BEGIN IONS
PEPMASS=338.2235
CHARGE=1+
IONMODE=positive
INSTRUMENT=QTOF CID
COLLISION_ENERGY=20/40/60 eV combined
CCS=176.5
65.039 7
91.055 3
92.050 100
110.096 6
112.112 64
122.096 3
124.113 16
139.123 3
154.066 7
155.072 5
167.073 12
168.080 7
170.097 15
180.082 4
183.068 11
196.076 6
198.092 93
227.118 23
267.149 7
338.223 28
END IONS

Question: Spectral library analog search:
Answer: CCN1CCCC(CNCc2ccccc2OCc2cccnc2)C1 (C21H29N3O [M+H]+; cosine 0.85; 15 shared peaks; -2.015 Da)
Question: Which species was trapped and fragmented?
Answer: [M+H]+
Question: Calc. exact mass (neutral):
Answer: 337.2154
Question: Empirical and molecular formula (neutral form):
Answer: C21H27N3O
Question: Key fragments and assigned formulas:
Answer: 198.092 C13H12NO+; 112.112 C7H14N+; 92.050 C6H6N+
Question: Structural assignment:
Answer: c1cncc(COc2ccccc2CNCC2CCN(C3CC3)C2)c1
